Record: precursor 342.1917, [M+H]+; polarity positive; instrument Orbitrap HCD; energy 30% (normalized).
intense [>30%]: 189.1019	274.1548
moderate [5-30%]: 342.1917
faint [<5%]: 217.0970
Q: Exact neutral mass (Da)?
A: 341.1852
Q: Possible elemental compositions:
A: C18H23N5O2 (-2.2 ppm), C15H29F2NO3S (+2.4 ppm), C9H25FN9O2P (-2.5 ppm), C11H28FN7S2 (+3.7 ppm), C12H28ClN5O4 (+4.2 ppm); 17 CHNOPSFCl formulas within 5 ppm
Q: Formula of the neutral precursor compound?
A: C18H23N5O2
Q: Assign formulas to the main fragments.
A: 274.1548 C15H20N3O2+; 217.0970 C12H13N2O2+; 189.1019 C11H13N2O+
Q: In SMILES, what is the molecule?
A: Cc1ccc(N2CCN(CC(=O)NCCCn3ccnc3)C2=O)cc1
